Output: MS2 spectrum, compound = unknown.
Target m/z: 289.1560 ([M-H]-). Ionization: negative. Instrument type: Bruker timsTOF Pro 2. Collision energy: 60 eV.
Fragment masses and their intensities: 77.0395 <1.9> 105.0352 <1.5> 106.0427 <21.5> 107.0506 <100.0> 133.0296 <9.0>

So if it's [M-H]-, the molecule itself is 289.1560 + 1.0073 = 290.1633 Da.
10 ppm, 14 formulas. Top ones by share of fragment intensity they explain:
C16H22N2O3 +0.8 ppm, 100%
C9H22N8OS -1.6 ppm, 100%
C11H23ClN6O +3.8 ppm, 99%
C10H23N6O2P +4.4 ppm, 93%
C14H19FN6 -7.7 ppm, 93%
Equal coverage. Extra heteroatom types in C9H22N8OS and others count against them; C16H22N2O3 stands (+0.8 ppm, RDBE 7).
Working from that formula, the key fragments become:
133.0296 C8H5O2-, loss of C8H16N2O
107.0506 C7H7O-, loss of C9H14N2O2
106.0427 C7H6O-, loss of C9H15N2O2
Observed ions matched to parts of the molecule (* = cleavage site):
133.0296 *C(=O)Cc1ccccc1O
107.0506 *Cc1ccccc1O
106.0427 *Cc1ccccc1O
These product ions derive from CC(CCN1CCCC1=O)NC(=O)Cc1ccccc1O, molecular formula C16H22N2O3.
